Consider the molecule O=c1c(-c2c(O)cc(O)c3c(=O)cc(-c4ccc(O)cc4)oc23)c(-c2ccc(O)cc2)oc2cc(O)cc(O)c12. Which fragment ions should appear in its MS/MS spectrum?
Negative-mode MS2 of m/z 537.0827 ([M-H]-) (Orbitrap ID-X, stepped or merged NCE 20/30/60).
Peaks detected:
63.0239 4 C5H3-
65.0032 23
83.0138 8
93.0346 6 C6H5O-
107.0139 24
117.0347 8
151.0036 100 C7H3O4-
223.0395 3 C14H7O3-
265.0495 5
267.0287 8 C15H7O5-
309.0390 3 C17H9O6-
385.0694 18 C23H13O6-
443.0386 7 C24H11O9-
537.0801 13 C30H17O10-
